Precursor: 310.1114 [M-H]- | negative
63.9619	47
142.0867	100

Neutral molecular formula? C15H21NO4S. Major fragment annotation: 142.0867 C7H12NO2-; 63.9619 O2S-. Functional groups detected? carboxylic acid; sulfonamide; benzene ring; pyrrolidine. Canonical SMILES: CCC1(C(=O)O)CCCN1S(=O)(=O)Cc1cccc(C)c1. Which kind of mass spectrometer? Orbitrap ID-X. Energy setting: NCE 60.
